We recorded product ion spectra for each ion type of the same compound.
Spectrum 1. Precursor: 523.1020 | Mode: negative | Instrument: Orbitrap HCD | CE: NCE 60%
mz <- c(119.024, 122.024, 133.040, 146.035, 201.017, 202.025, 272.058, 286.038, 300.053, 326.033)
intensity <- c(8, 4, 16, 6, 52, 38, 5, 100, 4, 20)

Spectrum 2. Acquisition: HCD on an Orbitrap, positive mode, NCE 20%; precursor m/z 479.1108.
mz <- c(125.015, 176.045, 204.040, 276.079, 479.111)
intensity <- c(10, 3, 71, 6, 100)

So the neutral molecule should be 478.1038 from 523.1020 as [M+HCOO]-, 478.1035 from 479.1108 as [M+H]+.
- Neutral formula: C24H19ClN4O5
- For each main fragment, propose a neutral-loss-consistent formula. from the [M+HCOO]- precursor, 326.033 C16H9ClN3O3-, 300.053 C15H11ClN3O2-, 286.038 C14H9ClN3O2-, 272.058 C14H11ClN3O-, 122.024 C6H4NO2-
- Proposed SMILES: O=C(Cn1c(=O)n(Cc2ccc(Cl)cc2)c(=O)c2ncccc21)Nc1ccc2c(c1)OCCO2
